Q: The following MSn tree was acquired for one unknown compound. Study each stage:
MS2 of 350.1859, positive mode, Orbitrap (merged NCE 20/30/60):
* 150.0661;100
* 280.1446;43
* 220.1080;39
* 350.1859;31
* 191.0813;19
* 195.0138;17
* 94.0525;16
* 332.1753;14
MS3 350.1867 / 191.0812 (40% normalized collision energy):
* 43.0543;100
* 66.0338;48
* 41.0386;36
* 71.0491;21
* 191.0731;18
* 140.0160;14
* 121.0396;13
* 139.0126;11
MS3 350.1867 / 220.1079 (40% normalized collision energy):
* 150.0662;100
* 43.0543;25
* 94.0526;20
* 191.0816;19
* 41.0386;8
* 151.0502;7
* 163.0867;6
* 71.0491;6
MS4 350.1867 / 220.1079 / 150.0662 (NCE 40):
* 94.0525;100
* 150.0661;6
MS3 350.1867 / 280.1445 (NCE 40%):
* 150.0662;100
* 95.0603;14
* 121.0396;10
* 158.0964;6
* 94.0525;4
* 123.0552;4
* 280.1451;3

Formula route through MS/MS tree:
C21H24N3O2+, minus C11H13N gives C10H11N2O2+
C21H24N3O2+, minus C10H10 gives C11H14N3O2+, minus C4H6O gives C7H8N3O+
C21H24N3O2+, minus C4H6O gives C17H18N3O+
{"adduct": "[M+H-H2O]+", "formula": "C21H25N3O3", "smiles": "CC(C)C(=O)Nc1cc(C(=O)N2CCC(O)(c3ccccc3)CC2)ccn1"}
